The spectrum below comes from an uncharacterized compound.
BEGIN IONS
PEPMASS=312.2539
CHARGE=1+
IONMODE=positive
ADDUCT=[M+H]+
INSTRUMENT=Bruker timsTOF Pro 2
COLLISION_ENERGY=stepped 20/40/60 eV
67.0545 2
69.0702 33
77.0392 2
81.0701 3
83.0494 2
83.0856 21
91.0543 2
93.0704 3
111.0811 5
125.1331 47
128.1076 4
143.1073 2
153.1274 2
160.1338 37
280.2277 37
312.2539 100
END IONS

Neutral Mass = 311.2460
Formula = C18H33NO3
Smiles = COCC(NC(=O)C1CC(C)CC(C)(C)C1)C1CCOCC1
